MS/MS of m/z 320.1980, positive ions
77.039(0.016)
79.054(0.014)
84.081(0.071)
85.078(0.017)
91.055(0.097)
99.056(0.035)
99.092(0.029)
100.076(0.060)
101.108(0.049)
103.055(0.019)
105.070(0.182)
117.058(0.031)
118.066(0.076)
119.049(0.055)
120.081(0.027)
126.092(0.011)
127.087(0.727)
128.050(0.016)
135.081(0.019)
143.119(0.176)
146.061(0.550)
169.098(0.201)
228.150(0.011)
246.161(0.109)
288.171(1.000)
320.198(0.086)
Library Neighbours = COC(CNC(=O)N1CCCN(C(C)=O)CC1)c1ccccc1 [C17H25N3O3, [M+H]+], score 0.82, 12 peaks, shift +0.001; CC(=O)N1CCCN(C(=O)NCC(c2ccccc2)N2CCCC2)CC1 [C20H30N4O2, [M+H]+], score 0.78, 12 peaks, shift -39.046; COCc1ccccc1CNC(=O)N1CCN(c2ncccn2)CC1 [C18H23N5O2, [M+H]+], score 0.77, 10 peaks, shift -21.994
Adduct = [M+H]+
Candidate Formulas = C10H25N9OS (+1.4 ppm), C17H25N3O3 (+3.5 ppm), C12H26ClN7O (+6.2 ppm), C17H28ClF2N (+9.1 ppm), C14H27ClFN5 (-10.0 ppm); 18 CHNOPSFCl formulas within 10 ppm
Formula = C17H25N3O3
Smiles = COCc1ccccc1CNC(=O)N1CCCN(C(C)=O)CC1
Name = 4-acetyl-N-{[2-(methoxymethyl)phenyl]methyl}-1,4-diazepane-1-carboxamide
Instrument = Bruker timsTOF Pro 2
Collision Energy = 20/40/60 eV combined
